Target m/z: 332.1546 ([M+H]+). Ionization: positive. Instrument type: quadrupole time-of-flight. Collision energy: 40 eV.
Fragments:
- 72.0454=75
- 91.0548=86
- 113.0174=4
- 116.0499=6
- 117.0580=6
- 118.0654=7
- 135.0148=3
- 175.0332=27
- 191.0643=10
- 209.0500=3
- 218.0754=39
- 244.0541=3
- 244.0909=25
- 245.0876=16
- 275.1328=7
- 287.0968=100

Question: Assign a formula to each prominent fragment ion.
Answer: 287.0968 C14H15N4OS+, 91.0548 C7H7+, 72.0454 C3H6NO+
Question: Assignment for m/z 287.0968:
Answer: C14H15N4OS+
Question: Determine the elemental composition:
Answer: C16H21N5OS
Question: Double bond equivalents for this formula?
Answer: 9
Question: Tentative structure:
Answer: c1cccc(Cc2nnc(N3CCN(C(=O)N(C)C)CC3)s2)c1
